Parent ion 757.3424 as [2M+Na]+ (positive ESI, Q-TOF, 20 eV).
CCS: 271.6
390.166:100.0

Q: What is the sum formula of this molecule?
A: C18H21N7O2
